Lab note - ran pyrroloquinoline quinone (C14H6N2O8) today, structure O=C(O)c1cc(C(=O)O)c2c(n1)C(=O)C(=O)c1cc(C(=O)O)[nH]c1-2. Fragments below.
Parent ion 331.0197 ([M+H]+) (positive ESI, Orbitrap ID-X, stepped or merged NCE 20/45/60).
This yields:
195.0192 ... 15 "C11H3N2O2+",
213.0297 ... 15 "C11H5N2O3+",
214.0139 ... 100 "C11H4NO4+",
223.0143 ... 57 "C12H3N2O3+",
232.0245 ... 36,
241.0247 ... 87 "C12H5N2O4+",
259.0350 ... 8 "C12H7N2O5+",
267.0046 ... 6 "C13H3N2O5+",
269.0191 ... 10 "C13H5N2O5+",
285.0146 ... 19 "C13H5N2O6+",
303.0249 ... 9 "C13H7N2O7+",
331.0197 ... 59 "C14H7N2O8+"
